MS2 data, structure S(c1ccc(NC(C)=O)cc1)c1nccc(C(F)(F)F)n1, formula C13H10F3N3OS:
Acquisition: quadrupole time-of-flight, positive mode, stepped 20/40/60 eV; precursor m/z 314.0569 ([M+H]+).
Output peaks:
314.057, 70; 296.046, 4; 274.044, 4; 272.047, 62; 255.021, 5; 239.067, 42; 170.072, 12; 161.018, 3; 124.022, 7; 93.058, 100; 92.050, 5; 66.047, 3
Collision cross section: 169.1
